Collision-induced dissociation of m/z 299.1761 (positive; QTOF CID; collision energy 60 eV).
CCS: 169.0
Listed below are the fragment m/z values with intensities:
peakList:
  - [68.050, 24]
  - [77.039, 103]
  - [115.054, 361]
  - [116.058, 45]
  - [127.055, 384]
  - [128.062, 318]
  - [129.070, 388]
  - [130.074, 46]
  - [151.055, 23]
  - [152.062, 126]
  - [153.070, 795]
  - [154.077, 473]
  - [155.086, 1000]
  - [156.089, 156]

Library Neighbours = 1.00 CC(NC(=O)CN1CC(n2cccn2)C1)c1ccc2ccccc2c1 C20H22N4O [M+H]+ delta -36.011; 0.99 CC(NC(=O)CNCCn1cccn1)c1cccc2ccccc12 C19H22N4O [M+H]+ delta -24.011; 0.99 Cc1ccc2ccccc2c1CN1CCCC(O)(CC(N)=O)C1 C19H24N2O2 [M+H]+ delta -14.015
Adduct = [M+H]+
Formula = C18H22N2O2
Fragments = 155.086 C12H11+; 154.077 C12H10+; 153.070 C12H9+
Smiles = COC1CC(C(N)=O)N(CCc2ccc3ccccc3c2)C1
